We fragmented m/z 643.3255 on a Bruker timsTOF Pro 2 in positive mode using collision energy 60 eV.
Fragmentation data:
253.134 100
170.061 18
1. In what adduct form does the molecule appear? [2M+H]+
2. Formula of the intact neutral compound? C18H19N5O
3. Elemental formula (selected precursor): C36H39N10O2+
4. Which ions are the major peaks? 253.134 C16H17N2O+; 170.061 C11H8NO+
5. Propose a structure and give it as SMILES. c1cc(C(=O)N2CCCC2Cn2ccnn2)ccc1C1(C#N)CC1
